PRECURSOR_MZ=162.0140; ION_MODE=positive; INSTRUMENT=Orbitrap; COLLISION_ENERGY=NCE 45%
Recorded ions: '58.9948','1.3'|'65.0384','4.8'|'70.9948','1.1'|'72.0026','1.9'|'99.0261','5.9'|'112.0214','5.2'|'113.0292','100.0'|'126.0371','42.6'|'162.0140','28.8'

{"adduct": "[M+H]+", "precursor_ion": "C6H9ClNS+", "formula": "C6H8ClNS", "rdbe": "3", "class": "Azoles / Thiazoles", "groups": "thiazole", "smiles": "Cc1ncsc1CCCl", "name": "Clomethiazole"}
